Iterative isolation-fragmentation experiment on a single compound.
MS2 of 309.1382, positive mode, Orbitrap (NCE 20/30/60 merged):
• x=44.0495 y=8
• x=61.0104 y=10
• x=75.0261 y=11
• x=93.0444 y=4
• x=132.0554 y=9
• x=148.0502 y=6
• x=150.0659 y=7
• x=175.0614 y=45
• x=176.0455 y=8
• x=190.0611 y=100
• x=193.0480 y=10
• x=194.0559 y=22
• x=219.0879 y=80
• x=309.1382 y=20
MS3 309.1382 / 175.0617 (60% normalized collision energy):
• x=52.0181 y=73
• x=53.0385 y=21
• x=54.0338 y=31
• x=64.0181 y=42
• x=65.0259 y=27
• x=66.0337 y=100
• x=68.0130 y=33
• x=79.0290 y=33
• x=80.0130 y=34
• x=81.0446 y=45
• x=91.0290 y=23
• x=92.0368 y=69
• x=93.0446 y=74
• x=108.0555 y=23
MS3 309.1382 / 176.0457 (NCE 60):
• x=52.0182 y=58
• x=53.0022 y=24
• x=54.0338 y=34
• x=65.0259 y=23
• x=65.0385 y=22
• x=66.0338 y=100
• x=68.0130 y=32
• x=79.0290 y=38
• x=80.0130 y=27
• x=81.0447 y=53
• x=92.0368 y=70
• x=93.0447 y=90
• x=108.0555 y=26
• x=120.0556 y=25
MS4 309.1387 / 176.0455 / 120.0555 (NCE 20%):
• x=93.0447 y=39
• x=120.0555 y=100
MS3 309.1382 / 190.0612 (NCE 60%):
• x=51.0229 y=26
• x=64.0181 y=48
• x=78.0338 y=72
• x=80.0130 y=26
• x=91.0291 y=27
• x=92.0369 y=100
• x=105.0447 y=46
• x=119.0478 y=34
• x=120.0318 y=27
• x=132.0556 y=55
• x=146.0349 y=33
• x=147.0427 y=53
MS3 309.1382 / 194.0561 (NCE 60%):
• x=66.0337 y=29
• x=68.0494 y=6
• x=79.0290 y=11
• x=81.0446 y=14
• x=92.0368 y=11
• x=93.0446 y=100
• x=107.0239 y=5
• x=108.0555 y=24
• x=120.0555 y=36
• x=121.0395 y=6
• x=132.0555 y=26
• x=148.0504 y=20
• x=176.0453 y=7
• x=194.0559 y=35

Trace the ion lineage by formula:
C14H21N4O2S+, minus C6H14OS gives C8H7N4O+
C14H21N4O2S+, minus C6H15NS gives C8H6N3O2+, minus C2O2 gives C6H6N3+
C14H21N4O2S+, minus C5H13NS gives C9H8N3O2+
1. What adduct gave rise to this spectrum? [M+H]+
2. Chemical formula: C14H20N4O2S
3. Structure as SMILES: COc1c(C(=O)NCCSC(C)C)cnc2c1cnn2C
